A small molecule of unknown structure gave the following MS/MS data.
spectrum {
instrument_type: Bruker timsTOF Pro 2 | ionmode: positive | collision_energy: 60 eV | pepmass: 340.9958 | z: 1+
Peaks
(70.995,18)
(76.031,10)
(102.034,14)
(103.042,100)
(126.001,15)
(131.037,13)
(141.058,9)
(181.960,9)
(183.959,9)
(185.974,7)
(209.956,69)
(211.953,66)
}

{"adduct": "[M+H]+", "formula": "C13H13BrN2O2S", "smiles": "COCc1c(Br)cccc1NC(=O)c1scnc1C"}
